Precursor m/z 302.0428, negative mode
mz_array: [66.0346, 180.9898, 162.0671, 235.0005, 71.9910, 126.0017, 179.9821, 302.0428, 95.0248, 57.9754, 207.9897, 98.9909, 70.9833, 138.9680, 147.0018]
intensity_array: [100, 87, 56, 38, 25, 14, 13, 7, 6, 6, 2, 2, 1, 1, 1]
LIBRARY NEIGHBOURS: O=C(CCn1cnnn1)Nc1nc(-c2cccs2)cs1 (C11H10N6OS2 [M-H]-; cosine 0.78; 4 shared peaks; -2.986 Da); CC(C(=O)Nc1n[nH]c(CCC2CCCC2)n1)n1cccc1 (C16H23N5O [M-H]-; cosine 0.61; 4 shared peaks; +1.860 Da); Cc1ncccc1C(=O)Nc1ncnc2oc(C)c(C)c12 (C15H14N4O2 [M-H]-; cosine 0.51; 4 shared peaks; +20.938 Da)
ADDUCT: [M-H]-
NEUTRAL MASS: 303.0500
CANDIDATE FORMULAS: C14H13N3OS2 (+0.2 ppm), C12H14ClNO6 (-2.9 ppm), C9H8F3N7S (-4.4 ppm); 25 CHNOPSFCl formulas within 5 ppm
FORMULA: C14H13N3OS2
FRAGMENTS: 235.0005 C10H7N2OS2-, 180.9898 C7H5N2S2-, 179.9821 C7H4N2S2-, 126.0017 C5H4NOS-, 66.0346 C4H4N-
SMILES: C(CC(=O)Nc1nc(-c2cccs2)cs1)n1cccc1
INSTRUMENT: Orbitrap ID-X
COLLISION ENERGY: 45% (normalized)
